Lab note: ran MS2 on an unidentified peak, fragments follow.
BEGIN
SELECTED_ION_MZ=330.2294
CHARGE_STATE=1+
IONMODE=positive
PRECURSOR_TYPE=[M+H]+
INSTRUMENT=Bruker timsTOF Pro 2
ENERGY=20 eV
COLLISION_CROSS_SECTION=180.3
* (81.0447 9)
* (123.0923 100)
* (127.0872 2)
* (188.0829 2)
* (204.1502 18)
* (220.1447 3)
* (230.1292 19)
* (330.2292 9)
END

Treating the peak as [M+H]+ leaves a neutral of 330.2294 - 1.0073 = 329.2221 Da.
11 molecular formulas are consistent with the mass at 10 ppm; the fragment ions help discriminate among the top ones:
C18H27N5O +1.7 ppm, 100%
C15H28FN5O2 -1.8 ppm, 74%
C16H32N3O2P -3.3 ppm, 73%
C17H32ClN3O -3.8 ppm, 73%
C15H31N5OS -8.5 ppm, 73%
Fragment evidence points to C18H27N5O; deviation +1.7 ppm, 8 rings plus double bonds.
Annotated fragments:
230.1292 C13H16N3O+, loss of C5H12N2
204.1502 C12H18N3+, loss of C6H10N2O
123.0923 C7H11N2+, loss of C11H17N3O
81.0447 C4H5N2+, loss of C14H23N3O
Substructure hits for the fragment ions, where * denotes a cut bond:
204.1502 *CCCN(CC*)Cc1cnn(C(C)C)c1
123.0923 *Cc1cnn(C(C)C)c1
81.0447 *Cc1cnn(*)c1
Our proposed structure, CC(C)n1cc(CN2CCCN(C(=O)c3cccn3C)CC2)cn1, matches the formula C18H27N5O.
